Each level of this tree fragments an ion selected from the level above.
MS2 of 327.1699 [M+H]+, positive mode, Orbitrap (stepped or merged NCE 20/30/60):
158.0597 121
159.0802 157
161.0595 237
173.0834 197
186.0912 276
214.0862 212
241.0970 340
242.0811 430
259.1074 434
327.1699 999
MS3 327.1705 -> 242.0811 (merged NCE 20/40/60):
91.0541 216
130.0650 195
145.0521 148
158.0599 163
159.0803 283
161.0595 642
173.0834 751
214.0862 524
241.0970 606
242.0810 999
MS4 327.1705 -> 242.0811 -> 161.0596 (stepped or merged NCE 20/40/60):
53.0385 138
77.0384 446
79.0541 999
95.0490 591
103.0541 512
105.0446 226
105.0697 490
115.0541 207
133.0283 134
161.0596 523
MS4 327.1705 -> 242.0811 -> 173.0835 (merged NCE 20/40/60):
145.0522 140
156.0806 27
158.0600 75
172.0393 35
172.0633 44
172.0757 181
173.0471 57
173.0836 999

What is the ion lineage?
C19H23N2O3+ -(C5H11N)-> C14H12NO3+ -(C3HO2)-> C11H11NO+
Which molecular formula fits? C19H22N2O3. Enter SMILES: CC1Cc2cc(-c3cc(CC(=O)NC4CCCC4)no3)ccc2O1.
